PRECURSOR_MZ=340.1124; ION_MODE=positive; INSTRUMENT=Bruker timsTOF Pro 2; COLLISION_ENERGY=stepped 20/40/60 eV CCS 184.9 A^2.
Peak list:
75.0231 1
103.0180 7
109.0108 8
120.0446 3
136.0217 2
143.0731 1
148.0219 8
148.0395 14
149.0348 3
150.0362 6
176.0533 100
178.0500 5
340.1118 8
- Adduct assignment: [M+H]+
- Calc. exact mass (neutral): 339.1041
- Formula, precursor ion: C18H18N3O2S+
- Can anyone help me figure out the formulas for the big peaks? 176.0533 C10H10NS+, 150.0362 C8H8NS+, 148.0395 C8H6NO2+, 148.0219 C8H6NS+, 103.0180 C7H3O+
- Ion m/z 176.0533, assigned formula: C10H10NS+
- The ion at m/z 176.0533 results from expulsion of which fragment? C8H8N2O2
- Deduce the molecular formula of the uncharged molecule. C18H17N3O2S
- From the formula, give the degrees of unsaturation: 12
- Contained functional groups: amide; benzene ring; thiazole
- Enter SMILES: CC(Cc1nc2ccccc2s1)NC(=O)c1ccc(C(N)=O)cc1
